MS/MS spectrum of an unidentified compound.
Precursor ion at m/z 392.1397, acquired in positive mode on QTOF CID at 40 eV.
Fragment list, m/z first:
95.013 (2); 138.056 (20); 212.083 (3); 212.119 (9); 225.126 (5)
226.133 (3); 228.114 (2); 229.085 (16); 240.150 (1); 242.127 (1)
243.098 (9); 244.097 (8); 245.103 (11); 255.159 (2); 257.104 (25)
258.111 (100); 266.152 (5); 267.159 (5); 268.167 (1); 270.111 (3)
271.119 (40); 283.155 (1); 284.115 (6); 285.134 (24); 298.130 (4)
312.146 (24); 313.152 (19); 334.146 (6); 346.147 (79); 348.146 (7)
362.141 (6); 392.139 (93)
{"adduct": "[M+H]+", "formula": "C17H21N5O4S", "rdbe": "10", "groups": "aniline nitrogen, nitro, sulfonamide, benzene ring, piperazine, pyrimidine", "smiles": "CCc1cc(N2CCN(S(C)(=O)=O)CC2)nc(-c2ccc([N+](=O)[O-])cc2)n1"}
